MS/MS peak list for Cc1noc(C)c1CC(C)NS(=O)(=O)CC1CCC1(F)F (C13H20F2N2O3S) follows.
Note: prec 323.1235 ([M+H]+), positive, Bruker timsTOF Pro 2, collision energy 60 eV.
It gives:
m/z=80.0500; intensity=999; annotation=C5H6N+ / m/z=96.0813; intensity=845; annotation=C6H10N+ / m/z=81.0576; intensity=778; annotation=C5H7N+ / m/z=94.0653; intensity=461; annotation=C6H8N+ / m/z=82.0653; intensity=323; annotation=C5H8N+ / m/z=85.0451; intensity=257; annotation=C5H6F+ / m/z=95.0730; intensity=229; annotation=C6H9N+ / m/z=111.0917; intensity=166; annotation=C6H11N2+ / m/z=77.0389; intensity=152 / m/z=79.0542; intensity=113 / m/z=110.0599; intensity=101; annotation=C6H8NO+ / m/z=122.0609; intensity=90 / m/z=97.0759; intensity=76 / m/z=96.0445; intensity=66; annotation=C5H6NO+ / m/z=68.0503; intensity=60; annotation=C4H6N+ / m/z=108.0454; intensity=59
